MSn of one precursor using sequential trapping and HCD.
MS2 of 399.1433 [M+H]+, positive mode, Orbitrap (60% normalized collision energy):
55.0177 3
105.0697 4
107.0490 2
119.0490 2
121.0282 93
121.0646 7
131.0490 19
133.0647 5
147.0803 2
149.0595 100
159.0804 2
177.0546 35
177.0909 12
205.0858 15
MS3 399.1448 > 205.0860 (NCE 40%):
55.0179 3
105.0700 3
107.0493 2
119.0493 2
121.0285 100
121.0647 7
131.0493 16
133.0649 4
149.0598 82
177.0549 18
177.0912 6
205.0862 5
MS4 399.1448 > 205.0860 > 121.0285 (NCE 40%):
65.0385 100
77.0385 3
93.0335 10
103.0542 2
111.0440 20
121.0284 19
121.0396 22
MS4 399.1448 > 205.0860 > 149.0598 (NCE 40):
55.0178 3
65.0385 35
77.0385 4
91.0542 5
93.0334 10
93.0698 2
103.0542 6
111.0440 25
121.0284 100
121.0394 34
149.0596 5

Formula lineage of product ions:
C22H23O7+ -(C10H10O4)-> C12H13O3+ -(C5H8O)-> C7H5O2+
C22H23O7+ -(C10H10O4)-> C12H13O3+ -(C3H4O)-> C9H9O2+
Formula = C22H22O7
Smiles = CCOc1ccc(C(=O)CCC(=O)OCC(=O)c2ccc3c(c2)OCCO3)cc1
